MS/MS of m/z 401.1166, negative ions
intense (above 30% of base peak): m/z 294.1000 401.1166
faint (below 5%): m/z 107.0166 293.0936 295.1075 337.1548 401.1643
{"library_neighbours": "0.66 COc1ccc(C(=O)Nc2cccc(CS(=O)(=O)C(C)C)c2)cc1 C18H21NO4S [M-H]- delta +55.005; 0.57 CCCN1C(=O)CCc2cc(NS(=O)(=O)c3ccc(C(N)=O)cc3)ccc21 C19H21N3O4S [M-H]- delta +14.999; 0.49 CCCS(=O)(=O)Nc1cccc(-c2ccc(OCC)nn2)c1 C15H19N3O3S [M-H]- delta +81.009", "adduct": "[M-H]-", "neutral_mass": "402.1249", "formula": "C20H22N2O5S", "precursor_ion": "C20H21N2O5S-", "fragments": "294.1000 C17H14N2O3-", "name": "N-[1-(propane-1-sulfonyl)-1,2,3,4-tetrahydroquinolin-7-yl]-2H-1,3-benzodioxole-5-carboxamide", "smiles": "CCCS(=O)(=O)N1CCCc2ccc(NC(=O)c3ccc4c(c3)OCO4)cc21", "instrument": "Orbitrap ID-X", "collision_energy": "NCE 20"}
